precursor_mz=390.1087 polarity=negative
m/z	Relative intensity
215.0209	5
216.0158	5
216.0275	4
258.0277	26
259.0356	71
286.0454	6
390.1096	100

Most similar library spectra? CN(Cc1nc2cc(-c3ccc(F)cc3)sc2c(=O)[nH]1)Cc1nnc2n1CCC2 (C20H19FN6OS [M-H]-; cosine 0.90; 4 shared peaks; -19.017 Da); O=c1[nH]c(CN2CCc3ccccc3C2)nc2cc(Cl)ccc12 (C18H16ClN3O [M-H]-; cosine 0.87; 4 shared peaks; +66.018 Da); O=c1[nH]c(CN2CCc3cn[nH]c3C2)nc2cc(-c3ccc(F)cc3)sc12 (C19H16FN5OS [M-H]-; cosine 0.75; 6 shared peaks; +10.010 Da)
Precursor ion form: [M-H]-
Uncharged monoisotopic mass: 391.1155
Molecular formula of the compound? C22H18FN3OS
Assign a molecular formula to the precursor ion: C22H17FN3OS-
Can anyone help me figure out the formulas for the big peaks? 286.0454 C14H9FN3OS-, 259.0356 C13H8FN2OS-, 258.0277 C13H7FN2OS-, 216.0158 C11H5FN2S-
Molecular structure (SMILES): C1CN(Cc2nc3cc(-c4ccc(F)cc4)sc3c(=O)[nH]2)Cc2ccccc21
Instrument: Bruker timsTOF Pro 2
Energy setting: stepped 20/40/60 eV
Collision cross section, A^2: 201.0
